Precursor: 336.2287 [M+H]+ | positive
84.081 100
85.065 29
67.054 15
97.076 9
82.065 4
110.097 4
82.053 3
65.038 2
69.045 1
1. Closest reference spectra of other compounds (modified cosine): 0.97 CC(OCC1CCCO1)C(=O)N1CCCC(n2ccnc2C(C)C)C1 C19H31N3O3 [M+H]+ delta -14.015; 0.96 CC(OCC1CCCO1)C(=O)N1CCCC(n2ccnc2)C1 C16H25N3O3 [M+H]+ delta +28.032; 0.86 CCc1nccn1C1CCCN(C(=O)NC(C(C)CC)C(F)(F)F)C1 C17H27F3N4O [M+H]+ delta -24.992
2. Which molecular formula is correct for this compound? C18H29N3O3
3. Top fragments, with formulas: 97.076 C5H9N2+, 85.065 C5H9O+, 84.081 C5H10N+, 82.065 C5H8N+, 67.054 C5H7+
4. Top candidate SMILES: CCc1nccn1C1CCCN(C(=O)C(C)OCC2CCCO2)C1
5. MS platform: Bruker timsTOF Pro 2
6. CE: 60 eV
7. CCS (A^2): 177.8
